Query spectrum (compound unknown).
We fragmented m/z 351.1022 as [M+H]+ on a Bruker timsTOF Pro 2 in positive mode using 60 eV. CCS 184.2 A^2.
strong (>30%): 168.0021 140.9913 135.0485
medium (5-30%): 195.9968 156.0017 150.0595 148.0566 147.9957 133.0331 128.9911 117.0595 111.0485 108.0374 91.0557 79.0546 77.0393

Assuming [M+H]+, subtracting the adduct gives 351.1022 - 1.0073 = 350.0949 Da for the neutral.
formula_candidates=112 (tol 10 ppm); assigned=C16H16ClFN4O2; error=+1.0 ppm; rdbe=10
Here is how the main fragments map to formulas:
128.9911 C6H3ClF+, loss of C10H14N4O2
79.0546 C6H7+, loss of C10H10ClFN4O2
In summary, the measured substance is O=C(NC1CC(O)C12CCC2)c1cn(-c2cccc(Cl)c2F)nn1, of composition C16H16ClFN4O2.
